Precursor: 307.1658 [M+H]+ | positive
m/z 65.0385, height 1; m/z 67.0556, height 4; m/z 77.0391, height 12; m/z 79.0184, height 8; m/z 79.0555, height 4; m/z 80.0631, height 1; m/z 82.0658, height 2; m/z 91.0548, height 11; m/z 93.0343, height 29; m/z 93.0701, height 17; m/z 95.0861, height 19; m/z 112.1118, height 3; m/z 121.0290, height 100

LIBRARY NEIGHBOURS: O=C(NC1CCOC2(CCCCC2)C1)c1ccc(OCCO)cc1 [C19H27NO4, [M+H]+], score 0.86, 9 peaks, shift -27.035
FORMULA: C16H22N2O4
SMILES: COC(=O)c1cc(CNC(=O)NC(C2CC2)C2CC2)oc1C
INSTRUMENT: Bruker timsTOF Pro 2
COLLISION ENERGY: 60 eV
CCS: 173.9
